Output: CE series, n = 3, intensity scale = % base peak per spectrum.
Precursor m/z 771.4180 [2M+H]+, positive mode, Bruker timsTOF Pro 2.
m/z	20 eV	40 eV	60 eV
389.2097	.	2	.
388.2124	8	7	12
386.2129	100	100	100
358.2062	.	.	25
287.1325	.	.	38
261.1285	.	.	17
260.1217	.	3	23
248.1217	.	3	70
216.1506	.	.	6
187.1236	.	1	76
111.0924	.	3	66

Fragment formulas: 386.2129 C19H28N7S+; 260.1217 C14H18N3S+; 248.1217 C13H18N3S+
Top-ranked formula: C19H27N7S
Predicted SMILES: CCCCn1nnnc1CSc1nnc(-c2ccc(C(C)(C)C)cc2)n1C
Library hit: 1-butyl-5-({[5-(4-tert-butylphenyl)-4-methyl-4H-1,2,4-triazol-3-yl]sulfanyl}methyl)-1H-1,2,3,4-tetrazole
